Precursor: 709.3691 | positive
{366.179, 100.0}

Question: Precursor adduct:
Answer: [2M+Na]+
Question: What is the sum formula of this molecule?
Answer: C19H25N3O3
Question: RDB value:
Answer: 9
Question: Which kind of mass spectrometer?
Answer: Bruker timsTOF Pro 2
Question: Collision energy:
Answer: 40 eV
Question: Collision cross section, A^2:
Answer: 263.9
